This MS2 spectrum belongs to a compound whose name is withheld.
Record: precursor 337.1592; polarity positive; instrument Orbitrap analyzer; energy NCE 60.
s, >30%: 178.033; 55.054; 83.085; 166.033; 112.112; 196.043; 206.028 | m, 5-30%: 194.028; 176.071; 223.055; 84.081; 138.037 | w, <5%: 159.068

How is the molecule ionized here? [M+H]+
State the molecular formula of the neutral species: C17H24N2O3S
Top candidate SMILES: COC(=O)c1c(NC(=O)CNC2CCCCC2)sc2c1CCC2
Compound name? methyl 2-{[(cyclohexylamino)acetyl]amino}-5,6-dihydro-4H-cyclopenta[b]thiophene-3-carboxylate
